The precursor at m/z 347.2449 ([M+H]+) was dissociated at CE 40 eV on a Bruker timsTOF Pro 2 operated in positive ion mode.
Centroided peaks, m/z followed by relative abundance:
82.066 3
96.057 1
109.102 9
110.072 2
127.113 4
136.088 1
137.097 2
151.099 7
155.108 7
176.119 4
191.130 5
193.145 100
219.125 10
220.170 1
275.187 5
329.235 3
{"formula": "C19H30N4O2", "groups": "amide; piperidine", "smiles": "CC(C)C1OCCCC1C(=O)N1CCC(c2nncn2C2CC2)CC1"}
